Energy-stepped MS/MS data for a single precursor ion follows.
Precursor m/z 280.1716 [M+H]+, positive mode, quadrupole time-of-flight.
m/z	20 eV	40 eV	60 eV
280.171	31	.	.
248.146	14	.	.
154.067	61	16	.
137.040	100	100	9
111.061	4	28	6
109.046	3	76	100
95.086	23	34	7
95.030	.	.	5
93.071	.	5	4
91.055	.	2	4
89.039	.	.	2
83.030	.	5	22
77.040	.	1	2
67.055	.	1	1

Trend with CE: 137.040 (C8H6FO+) dominant early, 109.046 (C7H6F+) dominant late.
1. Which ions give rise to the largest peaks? 248.146 C15H19FNO+; 154.067 C8H9FNO+; 137.040 C8H6FO+; 111.061 C7H8F+; 109.046 C7H6F+; 95.086 C7H11+
2. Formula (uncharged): C16H22FNO2
3. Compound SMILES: Cc1ccc(F)cc1C(=O)NC1CCC(COC)CC1
4. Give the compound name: 5-fluoro-N-[4-(methoxymethyl)cyclohexyl]-2-methylbenzamide
